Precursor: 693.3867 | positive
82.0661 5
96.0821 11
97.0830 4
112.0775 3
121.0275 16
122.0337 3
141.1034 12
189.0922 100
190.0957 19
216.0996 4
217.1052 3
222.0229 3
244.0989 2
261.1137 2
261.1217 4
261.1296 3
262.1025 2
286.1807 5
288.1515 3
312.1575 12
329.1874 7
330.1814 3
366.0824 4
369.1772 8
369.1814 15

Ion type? [2M+H]+
Exact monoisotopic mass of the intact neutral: 346.1893
Determine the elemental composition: C19H26N2O4
Structure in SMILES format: NC(=O)CC1(O)CCCN(C(=O)c2cccc(OC3CCCC3)c2)C1
Name: 2-{1-[3-(cyclopentyloxy)benzoyl]-3-hydroxypiperidin-3-yl}acetamide
Which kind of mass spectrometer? Bruker timsTOF Pro 2
Collision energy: 60 eV
Collision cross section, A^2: 259.2
